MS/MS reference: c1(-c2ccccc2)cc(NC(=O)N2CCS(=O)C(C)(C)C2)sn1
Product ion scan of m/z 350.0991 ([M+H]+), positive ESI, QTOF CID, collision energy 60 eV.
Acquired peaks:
# mz	relative abundance	Ion
72.0812	5	C4H10N+
77.0387	8	C6H5+
85.9697	14
99.9859	36	C3H2NOS+
109.0111	6
121.0115	6
148.0220	9
160.0223	20	C9H6NS+
161.0210	6
203.0280	100	C10H7N2OS+
205.0255	6
Ion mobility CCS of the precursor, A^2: 184.9
